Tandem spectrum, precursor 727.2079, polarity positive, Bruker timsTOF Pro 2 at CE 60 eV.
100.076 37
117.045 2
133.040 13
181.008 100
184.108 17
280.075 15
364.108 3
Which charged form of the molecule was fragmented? [2M+H]+
Which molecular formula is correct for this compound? C15H17N5O4S
The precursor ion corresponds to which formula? C30H35N10O8S2+
Fragment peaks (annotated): 133.040 C7H5N2O+; 100.076 C5H10NO+
Annotation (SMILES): COC1CC(c2nc(C)no2)N(S(=O)(=O)c2c[nH]c3ncccc23)C1
